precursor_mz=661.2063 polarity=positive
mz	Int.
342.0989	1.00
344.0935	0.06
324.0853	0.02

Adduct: [2M+Na]+
Formula: C16H18ClN3O2
Rdbe: 9
Instrument: Bruker timsTOF Pro 2
Collision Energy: 60 eV
Ccs: 249.8
